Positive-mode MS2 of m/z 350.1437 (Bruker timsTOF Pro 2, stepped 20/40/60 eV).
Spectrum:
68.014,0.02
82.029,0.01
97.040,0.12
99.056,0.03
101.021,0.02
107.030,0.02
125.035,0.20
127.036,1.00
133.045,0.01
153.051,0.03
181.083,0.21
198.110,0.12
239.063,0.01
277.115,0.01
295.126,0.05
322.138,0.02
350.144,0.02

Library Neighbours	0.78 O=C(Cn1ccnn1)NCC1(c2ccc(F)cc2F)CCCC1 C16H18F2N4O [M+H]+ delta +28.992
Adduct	[M+H]+
Neutral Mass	349.1350
Candidate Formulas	C13H26F3NO2S2 (+2.1 ppm), C10H25ClFN5O3S (+3.9 ppm), C16H17F2N5O2 (+4.0 ppm), C18H23NO4S (+4.7 ppm), C17H29Cl2NS (-9.6 ppm); 63 CHNOPSFCl formulas within 10 ppm
Formula	C16H17F2N5O2
Fragments	198.110 C11H14F2N+; 181.083 C11H11F2+; 127.036 C7H5F2+
Smiles	C1CCC1(CNC(=O)c1cn(CC(N)=O)nn1)c1c(F)cccc1F
